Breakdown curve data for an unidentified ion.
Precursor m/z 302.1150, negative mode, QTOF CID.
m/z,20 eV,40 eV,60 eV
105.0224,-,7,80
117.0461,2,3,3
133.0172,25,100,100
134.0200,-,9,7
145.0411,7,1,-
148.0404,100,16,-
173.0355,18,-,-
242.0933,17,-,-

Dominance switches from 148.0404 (C8H6NO2-) to 133.0172 (C7H3NO2-) across the collision energy range.
{"adduct": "[M-H]-", "fragments": "242.0933 C13H12N3O2-, 173.0355 C9H5N2O2-, 148.0404 C8H6NO2-, 133.0172 C7H3NO2-, 105.0224 C6H3NO-", "formula": "C15H17N3O4", "smiles": "COc1cc(C#N)ccc1OCC(=O)NC1CC(=O)N(C)C1", "name": "2-(4-cyano-2-methoxyphenoxy)-N-(1-methyl-5-oxopyrrolidin-3-yl)acetamide"}
